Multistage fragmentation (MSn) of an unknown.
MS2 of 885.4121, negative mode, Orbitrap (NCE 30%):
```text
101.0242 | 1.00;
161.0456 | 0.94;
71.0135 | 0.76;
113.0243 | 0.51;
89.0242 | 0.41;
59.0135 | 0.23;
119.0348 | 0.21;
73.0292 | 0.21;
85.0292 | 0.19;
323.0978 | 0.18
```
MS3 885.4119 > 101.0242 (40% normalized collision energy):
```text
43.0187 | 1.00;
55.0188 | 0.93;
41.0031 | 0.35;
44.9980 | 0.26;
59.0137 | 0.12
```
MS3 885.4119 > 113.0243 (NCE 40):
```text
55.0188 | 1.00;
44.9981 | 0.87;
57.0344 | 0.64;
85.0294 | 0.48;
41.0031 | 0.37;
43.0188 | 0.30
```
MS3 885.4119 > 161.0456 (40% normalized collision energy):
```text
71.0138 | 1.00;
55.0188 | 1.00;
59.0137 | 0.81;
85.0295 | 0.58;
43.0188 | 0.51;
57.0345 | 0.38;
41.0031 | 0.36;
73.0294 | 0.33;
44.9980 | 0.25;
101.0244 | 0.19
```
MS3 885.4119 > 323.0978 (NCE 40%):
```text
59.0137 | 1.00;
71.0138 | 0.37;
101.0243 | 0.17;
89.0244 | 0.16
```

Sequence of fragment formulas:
C43H65O19- -(C39H60O16)-> C4H5O3-
C43H65O19- -(C38H60O16)-> C5H5O3-
C43H65O19- -(C37H56O14)-> C6H9O5-
C43H65O19- -(C31H46O9)-> C12H19O10-
Determine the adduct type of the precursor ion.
[M+HCOO]-
Assigned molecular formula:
C42H64O17
Class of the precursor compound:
Steroidal glycosides
Best-matching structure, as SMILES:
C1(O)C(OCC2OC(OC3C(C)OC(OC4CCC5(C)C(=CCC6C5CCC5(C)C(C7=CC(=O)OC7)CCC65O)C4)CC3OC)C(O)C(O)C2O)OC(CO)C(O)C1O
